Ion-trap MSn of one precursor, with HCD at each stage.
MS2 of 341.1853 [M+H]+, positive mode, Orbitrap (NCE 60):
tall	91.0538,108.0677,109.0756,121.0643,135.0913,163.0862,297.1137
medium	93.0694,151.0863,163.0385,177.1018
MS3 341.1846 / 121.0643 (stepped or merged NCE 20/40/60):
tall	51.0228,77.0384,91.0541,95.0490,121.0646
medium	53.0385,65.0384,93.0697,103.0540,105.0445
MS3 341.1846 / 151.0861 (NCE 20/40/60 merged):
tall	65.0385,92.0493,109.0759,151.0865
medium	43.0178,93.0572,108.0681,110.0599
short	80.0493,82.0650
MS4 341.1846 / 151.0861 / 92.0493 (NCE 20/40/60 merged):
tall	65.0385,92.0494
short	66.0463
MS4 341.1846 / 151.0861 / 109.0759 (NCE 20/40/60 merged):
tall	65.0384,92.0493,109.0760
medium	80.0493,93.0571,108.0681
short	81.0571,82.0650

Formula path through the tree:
C20H25N2O3+, minus C12H16N2O2 gives C8H9O+
C20H25N2O3+, minus C12H14O2 gives C8H11N2O+, minus C2H5NO gives C6H6N+
C20H25N2O3+, minus C12H14O2 gives C8H11N2O+, minus C2H2O gives C6H9N2+
Formula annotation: C20H24N2O3
Identify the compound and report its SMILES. C(=O)(Nc1cccc(NC(C)=O)c1)C(C)Oc1ccc(C(C)C)cc1
